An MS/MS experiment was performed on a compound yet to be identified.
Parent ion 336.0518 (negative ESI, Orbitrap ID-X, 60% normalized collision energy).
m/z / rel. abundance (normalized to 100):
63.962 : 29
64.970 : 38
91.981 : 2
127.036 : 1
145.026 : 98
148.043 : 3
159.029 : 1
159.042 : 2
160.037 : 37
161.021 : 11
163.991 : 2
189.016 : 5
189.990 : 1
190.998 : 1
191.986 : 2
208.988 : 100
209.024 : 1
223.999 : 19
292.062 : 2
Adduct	[M-H]-
Neutral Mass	337.0596
Precursor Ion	C13H13F3NO4S-
Fragments	145.026 C7H4F3-, 64.970 HO2S-, 63.962 O2S-
Formula	C13H14F3NO4S
Rdbe	6
Groups	carboxylic acid, sulfonamide, benzene ring, pyrrolidine, trifluoromethyl
Smiles	O=C(O)CC1CCCN1S(=O)(=O)c1cccc(C(F)(F)F)c1
